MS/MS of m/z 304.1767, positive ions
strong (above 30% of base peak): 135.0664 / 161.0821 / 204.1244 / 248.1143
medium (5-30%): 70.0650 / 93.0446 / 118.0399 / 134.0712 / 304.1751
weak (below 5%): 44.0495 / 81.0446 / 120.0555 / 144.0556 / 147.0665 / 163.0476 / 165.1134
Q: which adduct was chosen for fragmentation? [M+H]+
Formulas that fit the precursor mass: C15H21N5O2 (-0.3 ppm), C7H23ClFN9O (-1.3 ppm), C12H25ClF3N3 (+1.7 ppm), C10H22ClN9 (+2.5 ppm), C10H24F3N5S (-3.4 ppm); 9 CHNOPSFCl formulas within 5 ppm
Assigned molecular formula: C15H21N5O2
Neutral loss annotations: C4H8 (butene) to 248.1143, C5H8O2 (a Boc group, as isobutene + CO2) to 204.1244
How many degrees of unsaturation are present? 8
Structure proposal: CC(C)(C)OC(=O)N1CCN(c2ncnc3cc[nH]c23)CC1
Instrument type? Orbitrap ID-X, MSn scans merged into one pseudo-MS2
Energy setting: NCE 20/30/40/60 merged
